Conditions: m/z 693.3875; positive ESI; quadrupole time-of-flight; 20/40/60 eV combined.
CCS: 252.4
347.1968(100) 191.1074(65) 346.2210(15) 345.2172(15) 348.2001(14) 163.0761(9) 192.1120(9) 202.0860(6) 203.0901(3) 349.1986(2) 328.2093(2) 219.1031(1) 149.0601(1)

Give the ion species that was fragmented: [2M+H]+. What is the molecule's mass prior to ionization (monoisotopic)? 346.1893. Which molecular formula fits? C19H26N2O4. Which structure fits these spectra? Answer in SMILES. C1CC(=O)NC(C)C1NC(=O)C1(c2ccc(OC)c(OC)c2)CCC1.
